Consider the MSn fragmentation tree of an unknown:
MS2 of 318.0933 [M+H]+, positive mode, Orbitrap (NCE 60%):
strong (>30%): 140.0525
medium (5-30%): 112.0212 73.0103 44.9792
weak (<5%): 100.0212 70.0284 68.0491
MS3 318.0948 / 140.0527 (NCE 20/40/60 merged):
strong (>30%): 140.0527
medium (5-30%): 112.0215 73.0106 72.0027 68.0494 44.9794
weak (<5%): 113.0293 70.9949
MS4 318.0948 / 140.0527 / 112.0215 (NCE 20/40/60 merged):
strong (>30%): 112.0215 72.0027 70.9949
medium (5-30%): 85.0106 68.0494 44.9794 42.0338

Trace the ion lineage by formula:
C12H20N3O3S2+, minus C5H10N2O3S gives C7H10NS+, minus C2H4 gives C5H6NS+
Q: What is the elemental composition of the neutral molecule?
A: C12H19N3O3S2
Q: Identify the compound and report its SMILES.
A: CCC(NC(=O)N1CCS(=O)(=O)CC1)c1nc(C)cs1
